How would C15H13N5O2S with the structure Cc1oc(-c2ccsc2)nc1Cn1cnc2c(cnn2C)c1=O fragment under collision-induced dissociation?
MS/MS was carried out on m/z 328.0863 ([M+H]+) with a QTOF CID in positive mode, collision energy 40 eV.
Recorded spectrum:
big peaks (above 30% of base peak):
178.0326	110.0061
mid-size peaks (5-30%):
180.0295
small peaks (below 5%):
112.0020	69.0336
